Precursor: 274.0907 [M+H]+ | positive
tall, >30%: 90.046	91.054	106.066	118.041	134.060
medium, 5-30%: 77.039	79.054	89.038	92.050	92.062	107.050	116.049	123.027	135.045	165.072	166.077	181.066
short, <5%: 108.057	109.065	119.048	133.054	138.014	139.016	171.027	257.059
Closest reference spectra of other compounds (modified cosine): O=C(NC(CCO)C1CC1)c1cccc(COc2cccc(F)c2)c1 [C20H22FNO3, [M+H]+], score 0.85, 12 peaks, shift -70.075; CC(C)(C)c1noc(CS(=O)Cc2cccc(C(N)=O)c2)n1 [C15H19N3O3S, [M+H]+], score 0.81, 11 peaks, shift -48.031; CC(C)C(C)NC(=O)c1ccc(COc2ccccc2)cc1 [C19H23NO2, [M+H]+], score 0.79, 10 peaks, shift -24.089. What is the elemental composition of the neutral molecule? C15H15NO2S. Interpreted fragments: 134.060 C8H8NO+, 118.041 C8H6O+, 106.066 C7H8N+, 92.062 C7H8+, 91.054 C7H7+, 90.046 C7H6+, 89.038 C7H5+, 79.054 C6H7+. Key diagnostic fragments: 91.054 = benzyl/tropylium, 77.039 = phenyl. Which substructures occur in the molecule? amide; methoxy; thioether; benzene ring. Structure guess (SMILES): NC(=O)c1cccc(CSc2cccc(OC)c2)c1. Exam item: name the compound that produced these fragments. 3-{[(3-methoxyphenyl)sulfanyl]methyl}benzamide. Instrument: Bruker timsTOF Pro 2. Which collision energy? 40 eV. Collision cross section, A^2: 155.6.
